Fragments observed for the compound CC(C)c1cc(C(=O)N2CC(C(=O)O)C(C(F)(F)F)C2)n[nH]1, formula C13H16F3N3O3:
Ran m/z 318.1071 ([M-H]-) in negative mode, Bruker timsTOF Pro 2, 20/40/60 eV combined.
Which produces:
<peaks>
#1 (318.1072 | 100)
#2 (152.0828 | 76)
#3 (234.1042 | 52)
#4 (254.1107 | 32)
#5 (214.0981 | 19)
#6 (134.0724 | 14)
#7 (298.1002 | 12)
#8 (258.0879 | 8)
#9 (145.0406 | 7)
#10 (109.0764 | 5)
#11 (274.1168 | 4)
#12 (119.0493 | 2)
#13 (118.0414 | 2)
#14 (164.0826 | 2)
#15 (213.0901 | 2)
</peaks>
